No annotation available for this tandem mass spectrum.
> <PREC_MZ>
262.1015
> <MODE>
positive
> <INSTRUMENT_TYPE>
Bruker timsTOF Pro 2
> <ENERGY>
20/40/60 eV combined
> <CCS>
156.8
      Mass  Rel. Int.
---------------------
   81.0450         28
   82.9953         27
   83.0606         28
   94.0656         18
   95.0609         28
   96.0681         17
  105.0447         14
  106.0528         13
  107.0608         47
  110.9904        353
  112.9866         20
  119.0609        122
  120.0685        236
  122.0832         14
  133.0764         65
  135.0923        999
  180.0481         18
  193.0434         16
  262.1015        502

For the [M+H]+ case the neutral comes to 262.1015 - 1.0073 = 261.0942 Da.
Accurate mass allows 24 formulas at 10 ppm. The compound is C13H15N3OS (+2.5 ppm, 8 rings plus double bonds).
Fragments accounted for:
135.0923 C8H11N2+, loss of C5H5NOS
133.0764 C8H9N2+, loss of C5H7NOS
120.0685 C7H8N2+, loss of C6H8NOS
119.0609 C7H7N2+, loss of C6H9NOS
110.9904 C5H3OS+, loss of C8H13N3
Explained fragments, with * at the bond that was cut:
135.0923 *CCCC(*)c1nccn1C
133.0764 *CCCC(*)c1nccn1C
120.0685 *CCC(*)c1nccn1C
119.0609 *CCC(*)c1nccn1C
Formula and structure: C13H15N3OS; Cn1ccnc1C1CCCN1C(=O)c1cccs1
